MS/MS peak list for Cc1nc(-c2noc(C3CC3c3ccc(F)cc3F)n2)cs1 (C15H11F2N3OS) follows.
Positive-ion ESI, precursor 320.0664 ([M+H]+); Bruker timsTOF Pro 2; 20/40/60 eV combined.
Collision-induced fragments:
(181.046, 100)
(163.036, 52)
(133.045, 49)
(153.051, 47)
(127.036, 37)
(320.067, 31)
(151.036, 15)
(143.029, 14)
(191.042, 10)
(140.028, 9)
(161.040, 4)
(180.038, 3)
(123.023, 3)
